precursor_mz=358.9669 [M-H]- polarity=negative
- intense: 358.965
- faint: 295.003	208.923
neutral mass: 359.9738
candidate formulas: C7H9Cl2F3N2O7 (+0.8 ppm), C13H10Cl2N2O4S (+1.0 ppm), C9H17Cl2F2O2PS2 (-3.0 ppm), C16H9Cl2F3S (-3.4 ppm); 70 CHNOPSFCl formulas within 5 ppm
formula: C13H10Cl2N2O4S
precursor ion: C13H9Cl2N2O4S-
class: Benzene and substituted derivatives / Sulfanilides
smiles: O=S(=O)(Nc1ccc([N+](=O)[O-])cc1C)c1cc(Cl)ccc1Cl
instrument: Orbitrap ID-X
collision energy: NCE 20%
